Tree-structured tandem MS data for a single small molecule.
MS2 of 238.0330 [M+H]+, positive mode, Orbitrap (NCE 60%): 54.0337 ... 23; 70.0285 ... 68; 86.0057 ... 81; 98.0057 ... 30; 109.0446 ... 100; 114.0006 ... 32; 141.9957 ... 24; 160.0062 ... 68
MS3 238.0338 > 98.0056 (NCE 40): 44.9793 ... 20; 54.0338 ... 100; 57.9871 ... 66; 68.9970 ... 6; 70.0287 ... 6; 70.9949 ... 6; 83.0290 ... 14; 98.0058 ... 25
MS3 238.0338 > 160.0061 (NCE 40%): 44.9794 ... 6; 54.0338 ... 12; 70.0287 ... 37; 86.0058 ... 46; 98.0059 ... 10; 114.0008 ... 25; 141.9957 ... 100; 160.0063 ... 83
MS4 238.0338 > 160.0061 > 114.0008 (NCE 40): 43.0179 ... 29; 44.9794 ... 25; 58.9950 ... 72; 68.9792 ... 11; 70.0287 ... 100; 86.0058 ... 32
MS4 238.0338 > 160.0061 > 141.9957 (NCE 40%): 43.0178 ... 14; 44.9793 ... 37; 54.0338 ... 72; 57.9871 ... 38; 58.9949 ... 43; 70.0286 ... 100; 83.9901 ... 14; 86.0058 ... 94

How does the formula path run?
C11H9FNO2S+ -(C7H5FO2)-> C4H4NS+
Which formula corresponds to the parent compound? C11H8FNO2S. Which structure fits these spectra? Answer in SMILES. O=C(O)c1cnc(Cc2ccccc2F)s1. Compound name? 2-[(2-fluorophenyl)methyl]-1,3-thiazole-5-carboxylic acid.
